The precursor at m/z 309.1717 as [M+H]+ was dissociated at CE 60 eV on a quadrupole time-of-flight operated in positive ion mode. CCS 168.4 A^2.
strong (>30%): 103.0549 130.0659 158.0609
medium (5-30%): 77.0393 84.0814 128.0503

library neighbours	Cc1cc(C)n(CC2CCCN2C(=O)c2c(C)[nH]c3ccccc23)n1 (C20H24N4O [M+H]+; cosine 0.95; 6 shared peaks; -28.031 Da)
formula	C18H20N4O
diagnostic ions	130.0659 = indolylmethyl (quinolinium); 84.0814 = tetrahydropyridinium (piperidine type); 77.0393 = phenyl
rdbe	11
smiles	c1ccc2[nH]c(C)c(C(=O)N3CCCC(n4cccn4)C3)c2c1
